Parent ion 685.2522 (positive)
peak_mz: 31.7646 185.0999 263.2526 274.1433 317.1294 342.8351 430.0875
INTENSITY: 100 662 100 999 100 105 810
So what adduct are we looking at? [2M+Na]+. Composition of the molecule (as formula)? C17H18FN3O3. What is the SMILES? O=C(NCC1COCCO1)c1cccnc1Nc1ccccc1F. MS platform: Bruker timsTOF Pro 2. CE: 20/40/60 eV combined.
